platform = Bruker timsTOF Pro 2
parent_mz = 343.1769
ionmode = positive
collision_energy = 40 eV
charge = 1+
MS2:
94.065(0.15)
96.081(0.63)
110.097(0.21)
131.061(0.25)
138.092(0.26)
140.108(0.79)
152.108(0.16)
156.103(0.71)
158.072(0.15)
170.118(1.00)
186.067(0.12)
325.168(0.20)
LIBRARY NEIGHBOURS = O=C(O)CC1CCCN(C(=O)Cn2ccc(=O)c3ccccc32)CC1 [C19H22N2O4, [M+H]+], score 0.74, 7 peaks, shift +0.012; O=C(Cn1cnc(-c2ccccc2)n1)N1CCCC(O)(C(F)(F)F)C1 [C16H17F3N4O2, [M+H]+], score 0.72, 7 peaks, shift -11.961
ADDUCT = [M+H]+
FORMULA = C18H22N4O3
FRAGMENTS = 170.118 C9H16NO2+, 156.103 C8H14NO2+, 140.108 C8H14NO+
GROUPS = carboxylic acid; amide; benzene ring; piperidine
NAME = 3-{1-[2-(3-phenyl-1H-1,2,4-triazol-1-yl)acetyl]piperidin-3-yl}propanoic acid
SMILES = N1(C(=O)Cn2cnc(-c3ccccc3)n2)CCCC(CCC(=O)O)C1
